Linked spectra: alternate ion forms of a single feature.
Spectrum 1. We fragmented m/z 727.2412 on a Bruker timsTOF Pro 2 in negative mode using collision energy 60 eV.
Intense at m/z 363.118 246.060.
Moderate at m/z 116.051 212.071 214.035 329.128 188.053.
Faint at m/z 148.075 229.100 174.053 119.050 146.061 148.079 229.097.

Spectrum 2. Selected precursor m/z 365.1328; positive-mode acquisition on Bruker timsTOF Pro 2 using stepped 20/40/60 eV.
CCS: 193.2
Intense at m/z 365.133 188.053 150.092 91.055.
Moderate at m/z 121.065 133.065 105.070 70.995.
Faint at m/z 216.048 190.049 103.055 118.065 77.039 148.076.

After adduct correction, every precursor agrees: 364.1242 from 727.2412 as [2M-H]-, 364.1255 from 365.1328 as [M+H]+.
- What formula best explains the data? C21H20N2O2S
- Major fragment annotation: from the [2M-H]- precursor, 363.118 C21H19N2O2S-, 148.075 C9H10NO-, 116.051 C8H6N-
- SMILES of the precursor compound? c1cc(O)cc2c1CCN(C(=O)Cc1csc(Cc3ccccc3)n1)C2
- Which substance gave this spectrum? 2-(2-benzyl-1,3-thiazol-4-yl)-1-(7-hydroxy-1,2,3,4-tetrahydroisoquinolin-2-yl)ethan-1-one
